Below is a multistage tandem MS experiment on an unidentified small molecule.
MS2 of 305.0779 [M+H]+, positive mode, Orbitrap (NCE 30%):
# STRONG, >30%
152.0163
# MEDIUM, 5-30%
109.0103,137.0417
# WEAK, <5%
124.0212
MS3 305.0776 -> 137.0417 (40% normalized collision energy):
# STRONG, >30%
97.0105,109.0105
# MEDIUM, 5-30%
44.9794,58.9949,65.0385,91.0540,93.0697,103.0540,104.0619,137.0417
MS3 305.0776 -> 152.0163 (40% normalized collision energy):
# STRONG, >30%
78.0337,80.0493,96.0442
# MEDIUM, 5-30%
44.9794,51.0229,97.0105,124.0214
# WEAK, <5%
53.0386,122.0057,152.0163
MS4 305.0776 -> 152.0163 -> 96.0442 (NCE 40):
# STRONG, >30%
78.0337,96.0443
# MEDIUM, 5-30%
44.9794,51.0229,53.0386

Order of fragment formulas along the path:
C15H17N2OS2+ -(C7H8N2OS)-> C8H9S+
C15H17N2OS2+ -(C8H11NS)-> C7H6NOS+ -(C2S)-> C5H6NO+
formula	C15H16N2OS2
smiles	c1(C2(CNC(=O)c3cccnc3SC)CC2)ccsc1
